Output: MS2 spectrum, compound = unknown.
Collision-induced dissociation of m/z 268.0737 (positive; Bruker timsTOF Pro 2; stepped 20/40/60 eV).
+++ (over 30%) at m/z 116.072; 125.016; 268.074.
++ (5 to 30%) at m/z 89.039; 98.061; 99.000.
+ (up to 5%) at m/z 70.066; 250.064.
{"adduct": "[M+H]+", "neutral_mass": "267.0662", "precursor_ion": "C13H15ClNO3+", "fragments": "125.016 C7H6Cl+; 116.072 C5H10NO2+; 98.061 C5H8NO+; 89.039 C7H5+", "diagnostic_ions": "125.016 = chlorobenzyl, 70.066 = pyrrolinium (proline/pyrrolidine immonium)", "formula": "C13H14ClNO3", "rdbe": "7", "groups": "carboxylic acid, amide, benzene ring, pyrrolidine, aryl chloride", "smiles": "O=C(O)C1CCN(C(=O)Cc2ccccc2Cl)C1", "name": "1-[2-(2-chlorophenyl)acetyl]pyrrolidine-3-carboxylic acid"}
